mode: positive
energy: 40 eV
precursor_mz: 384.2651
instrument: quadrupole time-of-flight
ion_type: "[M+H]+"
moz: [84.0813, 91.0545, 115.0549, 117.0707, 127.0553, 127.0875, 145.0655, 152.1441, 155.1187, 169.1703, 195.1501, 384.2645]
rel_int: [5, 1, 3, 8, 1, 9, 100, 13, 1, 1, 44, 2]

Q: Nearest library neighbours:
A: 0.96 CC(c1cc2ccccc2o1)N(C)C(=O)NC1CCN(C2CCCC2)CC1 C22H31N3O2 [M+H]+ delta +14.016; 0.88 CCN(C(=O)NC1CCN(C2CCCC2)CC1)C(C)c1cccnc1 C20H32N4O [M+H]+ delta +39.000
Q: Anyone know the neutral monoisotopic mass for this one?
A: 383.2573
Q: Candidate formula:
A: C23H33N3O2
Q: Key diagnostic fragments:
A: 84.0813 = tetrahydropyridinium (piperidine type)
Q: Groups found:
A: tertiary amine, urea, benzene ring, piperidine, furan
Q: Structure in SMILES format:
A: CCN(C(=O)NC1CCN(C2CCCC2)CC1)C(C)c1cc2ccccc2o1
